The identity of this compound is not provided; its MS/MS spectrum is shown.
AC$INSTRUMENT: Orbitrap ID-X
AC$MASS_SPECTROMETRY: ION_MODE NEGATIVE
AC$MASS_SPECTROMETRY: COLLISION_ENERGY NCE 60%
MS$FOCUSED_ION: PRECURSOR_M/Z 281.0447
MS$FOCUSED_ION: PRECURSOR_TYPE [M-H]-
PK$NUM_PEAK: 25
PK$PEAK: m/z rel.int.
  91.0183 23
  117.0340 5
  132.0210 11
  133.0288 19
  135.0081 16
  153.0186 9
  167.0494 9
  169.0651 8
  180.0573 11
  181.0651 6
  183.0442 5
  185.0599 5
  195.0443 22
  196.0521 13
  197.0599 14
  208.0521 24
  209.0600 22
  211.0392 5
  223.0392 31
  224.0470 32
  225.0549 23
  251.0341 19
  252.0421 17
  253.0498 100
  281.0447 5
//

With [M-H]- as the ion type, we get M = 281.0447 + 1.0073 = 282.0520.
Accurate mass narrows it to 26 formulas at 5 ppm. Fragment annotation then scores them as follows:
C14H12F2O2S -2.2 ppm, 100%
C5H14F3N4O2PS -2.6 ppm, 100%
C16H10O5 -3.0 ppm, 100%
C7H12FN4O5P -3.4 ppm, 100%
C8H12ClFN4O4 -4.0 ppm, 86%
Tied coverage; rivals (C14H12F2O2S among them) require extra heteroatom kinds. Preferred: C16H10O5, -3.0 ppm, RDBE 12.
What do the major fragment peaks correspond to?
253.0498 C15H9O4-, loss of carbon monoxide (CO)
225.0549 C14H9O3-, loss of C2O2
224.0470 C14H8O3-, loss of C2HO2
223.0392 C14H7O3-, loss of C2H2O2
209.0600 C14H9O2-, loss of C2O3
208.0521 C14H8O2-, loss of C2HO3
91.0183 C6H3O-, loss of C10H6O4
Compound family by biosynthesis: Shikimates and Phenylpropanoids > Isoflavonoids
Confirmed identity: Pseudobaptigenin, C16H10O5, C1Oc2ccc(-c3coc4cc(O)ccc4c3=O)cc2O1
